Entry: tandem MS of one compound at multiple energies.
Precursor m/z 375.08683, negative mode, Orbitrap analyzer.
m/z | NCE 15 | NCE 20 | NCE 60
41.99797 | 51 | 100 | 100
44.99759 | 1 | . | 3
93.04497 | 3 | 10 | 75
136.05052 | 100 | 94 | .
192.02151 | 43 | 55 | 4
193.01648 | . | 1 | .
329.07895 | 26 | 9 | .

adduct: [M+HCOO]-
fragments: 192.02151 C10H7ClNO-, 41.99797 CNO-
formula: C16H15ClN4O2
smiles: O=C(Nc1cccnc1)NC1CC(=O)N(c2ccc(Cl)cc2)C1
